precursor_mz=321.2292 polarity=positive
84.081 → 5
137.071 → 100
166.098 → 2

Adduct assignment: [M+H]+. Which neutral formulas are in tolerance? C17H28N4O2 (+2.2 ppm), C17H36OS2 (+3.6 ppm), C16H32O6 (+6.4 ppm), C15H27F3N4 (+9.8 ppm); 12 CHNOPSFCl formulas within 10 ppm. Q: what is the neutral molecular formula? C17H28N4O2. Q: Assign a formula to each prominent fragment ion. 137.071 C7H9N2O+, 84.081 C5H10N+. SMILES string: CC1CN(C2CCN(C(=O)c3cc(C(C)C)[nH]n3)CC2)CCO1. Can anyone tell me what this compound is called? 2-methyl-4-{1-[5-(propan-2-yl)-1H-pyrazole-3-carbonyl]piperidin-4-yl}morpholine. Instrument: Bruker timsTOF Pro 2. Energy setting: 40 eV. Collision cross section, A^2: 176.3.
